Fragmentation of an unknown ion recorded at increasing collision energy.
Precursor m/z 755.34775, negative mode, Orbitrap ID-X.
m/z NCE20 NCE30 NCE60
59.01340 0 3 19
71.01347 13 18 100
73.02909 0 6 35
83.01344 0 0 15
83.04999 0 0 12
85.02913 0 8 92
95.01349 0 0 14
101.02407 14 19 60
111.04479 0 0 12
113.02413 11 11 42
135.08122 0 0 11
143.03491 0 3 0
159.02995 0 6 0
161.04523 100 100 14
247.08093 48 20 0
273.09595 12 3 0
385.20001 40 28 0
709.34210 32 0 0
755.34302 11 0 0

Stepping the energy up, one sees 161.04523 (C6H9O5-) lose its lead to 71.01347 (C3H3O2-).
{"adduct": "[M+HCOO]-", "fragments": "709.34210 C36H53O14-, 385.20001 C23H29O5-, 273.09595 C12H17O7-, 247.08093 C10H15O7-, 161.04523 C6H9O5-, 135.08122 C9H11O-, 113.02413 C5H5O3-, 111.04479 C6H7O2-", "formula": "C36H54O14", "class": "Lipids and lipid-like molecules > Steroids and steroid derivatives > Steroid lactones", "np_class": "Terpenoids; Steroids; Cardenolides", "smiles": "COC1CC(OC2CCC3(C=O)C4CCC5(C)C(C6=CC(=O)OC6)CCC5(O)C4CCC3(O)C2)OC(C)C1OC1OC(CO)C(O)C(O)C1O", "name": "Strophanthin K", "reported_from": "Strophanthus kombe, Adonis tianschanica, among others"}
